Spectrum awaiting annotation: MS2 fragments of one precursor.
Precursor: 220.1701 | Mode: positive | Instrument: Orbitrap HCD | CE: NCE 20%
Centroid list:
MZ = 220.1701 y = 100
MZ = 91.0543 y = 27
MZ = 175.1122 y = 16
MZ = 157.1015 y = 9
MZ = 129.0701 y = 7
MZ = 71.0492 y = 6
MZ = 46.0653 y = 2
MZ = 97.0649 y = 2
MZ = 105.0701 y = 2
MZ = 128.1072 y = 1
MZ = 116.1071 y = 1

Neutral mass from [M+H]+: 220.1701 - 1.0073 = 219.1628 Da.
Accurate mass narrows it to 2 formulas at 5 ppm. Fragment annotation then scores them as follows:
C14H21NO +2.3 ppm, 78%
C11H22FNO2 -2.9 ppm, 14%
Top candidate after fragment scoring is C14H21NO at +2.3 ppm with RDBE 5.
Annotated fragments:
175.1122 C12H15O+, loss of dimethylamine or ethylamine (C2H7N)
157.1015 C12H13+, loss of C2H9NO
129.0701 C10H9+, loss of C4H13NO
91.0543 C7H7+, loss of C7H15NO; benzyl/tropylium
71.0492 C4H7O+, loss of C10H15N
Likely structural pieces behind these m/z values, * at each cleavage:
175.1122 *C(Cc1ccccc1)C1CCCO1
91.0543 *Cc1ccccc1
71.0492 *C1CCCO1
Result: Zylofuramine | C14H21NO | CCNC(Cc1ccccc1)C1CCCO1
